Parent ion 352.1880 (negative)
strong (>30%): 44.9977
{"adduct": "[M+HCOO]-", "formula": "C16H25N3O3", "smiles": "CCc1nc(CNC(=O)NC2CCOC23CCCCC3)co1", "instrument": "Orbitrap ID-X", "collision_energy": "NCE 60"}
